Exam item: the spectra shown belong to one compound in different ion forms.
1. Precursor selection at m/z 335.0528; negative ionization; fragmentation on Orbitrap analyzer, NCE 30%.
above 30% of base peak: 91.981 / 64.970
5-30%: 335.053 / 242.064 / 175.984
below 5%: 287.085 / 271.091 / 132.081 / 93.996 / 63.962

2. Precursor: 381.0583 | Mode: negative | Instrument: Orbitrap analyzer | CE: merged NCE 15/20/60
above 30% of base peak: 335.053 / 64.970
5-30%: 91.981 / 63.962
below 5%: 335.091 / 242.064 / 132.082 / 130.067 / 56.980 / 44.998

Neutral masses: 336.0601 from 335.0528 as [M-H]-, 336.0601 from 381.0583 as [M+HCOO]-.
- Neutral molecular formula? C15H16N2O3S2
- Assign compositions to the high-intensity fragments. from the [M+HCOO]- precursor, 335.053 C15H15N2O3S2-; 242.064 C14H12NOS-; 91.981 CH2NO2S-; 64.970 HO2S-; 63.962 O2S-
- Annotated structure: CNS(=O)(=O)c1csc(C(=O)N2CCc3cccc(C)c32)c1
